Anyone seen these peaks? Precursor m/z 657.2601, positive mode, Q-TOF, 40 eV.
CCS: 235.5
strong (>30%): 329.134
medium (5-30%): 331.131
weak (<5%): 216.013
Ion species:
[2M+H]+
Empirical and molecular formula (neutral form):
C15H21FN2O3S
SMILES:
CS(=O)(=O)Nc1cc(C(=O)N2CCCCC2CC)ccc1F
